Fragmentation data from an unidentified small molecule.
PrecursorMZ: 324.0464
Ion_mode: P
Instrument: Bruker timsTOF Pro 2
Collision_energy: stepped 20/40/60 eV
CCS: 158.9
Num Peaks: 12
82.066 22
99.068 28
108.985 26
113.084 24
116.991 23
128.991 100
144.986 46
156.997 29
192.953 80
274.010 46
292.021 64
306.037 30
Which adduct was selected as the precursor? [M+H]+
From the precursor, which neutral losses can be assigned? CH4O (methanol) to 292.021
State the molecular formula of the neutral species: C12H15ClFNO4S
Structural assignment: COC1CC(CO)N(S(=O)(=O)c2ccc(F)cc2Cl)C1
Identified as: [(2S,4R)-1-(2-chloro-4-fluorobenzenesulfonyl)-4-methoxypyrrolidin-2-yl]methanol
